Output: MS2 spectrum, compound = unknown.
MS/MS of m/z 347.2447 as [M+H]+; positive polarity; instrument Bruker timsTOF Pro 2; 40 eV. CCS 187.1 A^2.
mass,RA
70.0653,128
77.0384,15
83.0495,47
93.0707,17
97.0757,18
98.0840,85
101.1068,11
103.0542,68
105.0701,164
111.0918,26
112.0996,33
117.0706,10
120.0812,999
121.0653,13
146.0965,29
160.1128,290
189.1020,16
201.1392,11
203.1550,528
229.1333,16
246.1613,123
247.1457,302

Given [M+H]+, one obtains M = 347.2447 - 1.0073 = 346.2374 Da.
17 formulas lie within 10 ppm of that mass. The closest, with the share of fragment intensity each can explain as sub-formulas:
C12H30N10S -0.4 ppm, 65%
C19H30N4O2 +1.6 ppm, 100%
C12H27FN10O +6.0 ppm, 76%
C14H28F2N8 -8.9 ppm, 52%
C15H26N10 +9.3 ppm, 84%
A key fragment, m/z 247.1457, matches C14H19N2O2+ derived from C19H30N4O2 and has no counterpart in C15H26N10.
C19H30N4O2 accounts for the largest share of fragment intensity and is selected (+1.6 ppm, RDBE 7).
Assigned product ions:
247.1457 C14H19N2O2+, loss of C5H12N2
246.1613 C14H20N3O+, loss of C5H11NO
203.1550 C13H19N2+, loss of C6H12N2O2
160.1128 C11H14N+, loss of C8H17N3O2
120.0812 C8H10N+, loss of C11H21N3O2
105.0701 C8H9+, loss of C11H22N4O2
70.0653 C4H8N+, loss of C15H23N3O2
The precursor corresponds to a C19H30N4O2 species with structure CN1CCN(CC(NC(=O)NCC2CCOC2)c2ccccc2)CC1.
A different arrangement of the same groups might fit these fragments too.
